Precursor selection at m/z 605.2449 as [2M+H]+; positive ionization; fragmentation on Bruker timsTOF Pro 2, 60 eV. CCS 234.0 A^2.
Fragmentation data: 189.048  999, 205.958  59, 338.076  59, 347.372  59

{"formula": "C15H15FN4O2"}
